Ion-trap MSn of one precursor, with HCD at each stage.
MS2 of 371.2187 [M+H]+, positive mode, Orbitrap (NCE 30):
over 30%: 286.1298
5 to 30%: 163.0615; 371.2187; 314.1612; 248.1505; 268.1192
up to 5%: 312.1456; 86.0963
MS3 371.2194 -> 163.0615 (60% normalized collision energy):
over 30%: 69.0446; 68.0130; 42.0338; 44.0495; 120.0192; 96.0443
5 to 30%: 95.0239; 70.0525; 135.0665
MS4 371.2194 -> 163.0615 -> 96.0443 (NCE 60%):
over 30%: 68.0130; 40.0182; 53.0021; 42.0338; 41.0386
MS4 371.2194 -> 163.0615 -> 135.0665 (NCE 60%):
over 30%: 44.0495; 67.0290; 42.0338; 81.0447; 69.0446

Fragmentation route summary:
C19H27N6O2+ -(C12H20N2O)-> C7H7N4O+ -(CO)-> C6H7N4+
formula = C19H26N6O2
smiles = COc1ccc(NC(=O)c2cnc(N3CCN(C(C)C)CC3)nc2N)cc1
